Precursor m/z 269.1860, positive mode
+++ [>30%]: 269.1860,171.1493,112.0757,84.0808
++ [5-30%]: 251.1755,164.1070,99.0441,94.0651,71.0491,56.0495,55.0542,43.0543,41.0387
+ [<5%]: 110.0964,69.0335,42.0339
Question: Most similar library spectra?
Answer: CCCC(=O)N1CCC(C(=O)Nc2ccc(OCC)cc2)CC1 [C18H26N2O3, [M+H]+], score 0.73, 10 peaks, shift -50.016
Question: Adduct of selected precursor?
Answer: [M+H]+
Question: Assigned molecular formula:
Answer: C14H24N2O3
Question: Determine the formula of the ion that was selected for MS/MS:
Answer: C14H25N2O3+
Question: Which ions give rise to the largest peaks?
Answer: 251.1755 C14H23N2O2+, 171.1493 C9H19N2O+, 112.0757 C6H10NO+, 84.0808 C5H10N+, 56.0495 C3H6N+, 55.0542 C4H7+, 43.0543 C3H7+, 41.0387 C3H5+
Question: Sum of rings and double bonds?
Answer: 4
Question: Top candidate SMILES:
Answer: CCCNC(=O)C1CCN(C(=O)C2CCOC2)CC1
Question: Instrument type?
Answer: Orbitrap ID-X, MSn scans merged into one pseudo-MS2
Question: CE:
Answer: NCE 20/30/40/60 merged
